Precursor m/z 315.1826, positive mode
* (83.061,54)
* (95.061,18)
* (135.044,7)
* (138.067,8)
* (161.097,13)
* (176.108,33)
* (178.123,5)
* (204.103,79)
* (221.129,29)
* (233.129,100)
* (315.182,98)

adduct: [M+H]+
neutral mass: 314.1743
formula: C17H22N4O2
precursor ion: C17H23N4O2+
fragments: 233.129 C13H17N2O2+, 204.103 C12H14NO2+, 83.061 C4H7N2+
smiles: COc1ccc(C2CCN(C(=O)NCc3c[nH]nc3C)C2)cc1
instrument: Bruker timsTOF Pro 2
collision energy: 20 eV
ccs: 167.9
